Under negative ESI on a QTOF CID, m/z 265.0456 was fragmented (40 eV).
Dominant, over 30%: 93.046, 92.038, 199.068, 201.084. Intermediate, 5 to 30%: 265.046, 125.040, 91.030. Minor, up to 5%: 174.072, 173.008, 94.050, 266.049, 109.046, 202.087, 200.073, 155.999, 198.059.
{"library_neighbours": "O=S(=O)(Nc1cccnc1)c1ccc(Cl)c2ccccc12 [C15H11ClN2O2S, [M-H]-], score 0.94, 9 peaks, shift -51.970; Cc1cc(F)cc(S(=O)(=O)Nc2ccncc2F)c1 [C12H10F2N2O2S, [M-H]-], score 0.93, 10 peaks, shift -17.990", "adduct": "[M-H]-", "neutral_mass": "266.0525", "candidate_formulas": "C12H11FN2O2S (+1.3 ppm), C11H13ClF2O3 (+2.8 ppm), C9H12F2N2O3S (-3.0 ppm), C9H9F3N2O4 (+5.4 ppm); 36 CHNOPSFCl formulas within 10 ppm", "formula": "C12H11FN2O2S", "fragments": "173.008 C7H6FO2S-; 93.046 C5H5N2-; 92.038 C5H4N2-; 91.030 C5H3N2-", "smiles": "Cc1cc(S(=O)(=O)Nc2ccncc2)ccc1F"}
